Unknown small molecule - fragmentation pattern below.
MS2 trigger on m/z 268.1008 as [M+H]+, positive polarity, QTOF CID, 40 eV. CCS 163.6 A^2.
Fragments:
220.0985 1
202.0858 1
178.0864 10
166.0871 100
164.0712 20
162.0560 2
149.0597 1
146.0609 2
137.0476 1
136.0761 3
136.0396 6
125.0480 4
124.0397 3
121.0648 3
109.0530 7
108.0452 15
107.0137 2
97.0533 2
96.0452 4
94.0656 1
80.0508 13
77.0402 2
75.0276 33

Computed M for [M+H]+: 268.1008 - 1.0073 = 267.0935
A 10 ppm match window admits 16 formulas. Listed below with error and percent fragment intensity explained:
C13H17NO3S +2.3 ppm, 100%
C8H18ClN5OS +5.5 ppm, 90%
C7H18N5O2PS +6.1 ppm, 97%
Highest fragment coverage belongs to C13H17NO3S, which deviates by +2.3 ppm and has RDBE 6.
Interpreting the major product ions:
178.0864 C10H12NO2+, loss of C3H6OS
166.0871 C9H12NO2+, loss of C4H6OS
164.0712 C9H10NO2+, loss of C4H8OS
136.0396 C7H6NO2+, loss of C6H12OS
109.0530 C6H7NO+, loss of C7H11O2S
108.0452 C6H6NO+, loss of C7H12O2S
96.0452 C5H6NO+, loss of C8H12O2S
80.0508 C5H6N+, loss of C8H12O3S
75.0276 C3H7S+, loss of C10H11NO3
Substructure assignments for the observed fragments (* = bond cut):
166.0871 *Nc1ccc2c(c1)OCCCO2
164.0712 *Nc1ccc2c(c1)OCCCO2
75.0276 *CCSC
The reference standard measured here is N-(3,4-dihydro-2H-1,5-benzodioxepin-7-yl)-3-(methylsulfanyl)propanamide, C13H17NO3S, CSCCC(=O)Nc1ccc2c(c1)OCCCO2.
